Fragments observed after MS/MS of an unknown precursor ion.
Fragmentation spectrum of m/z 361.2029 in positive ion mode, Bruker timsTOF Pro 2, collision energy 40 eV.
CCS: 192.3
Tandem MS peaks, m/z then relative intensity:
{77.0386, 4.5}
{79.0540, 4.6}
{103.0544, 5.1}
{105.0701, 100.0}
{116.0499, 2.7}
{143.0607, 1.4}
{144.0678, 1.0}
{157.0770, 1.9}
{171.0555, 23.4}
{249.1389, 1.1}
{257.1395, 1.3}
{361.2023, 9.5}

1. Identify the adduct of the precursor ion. [M+H]+
2. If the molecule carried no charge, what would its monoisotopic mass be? 360.1950
3. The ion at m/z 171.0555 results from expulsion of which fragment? C12H18N2
4. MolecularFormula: C22H24N4O
5. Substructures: amide, tertiary amine, benzene ring, piperazine, imidazole
6. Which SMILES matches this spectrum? Cc1ccccc1CN1CCN(C(=O)c2cncn2-c2ccccc2)CC1
7. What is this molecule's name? 1-[(2-methylphenyl)methyl]-4-(1-phenyl-1H-imidazole-5-carbonyl)piperazine
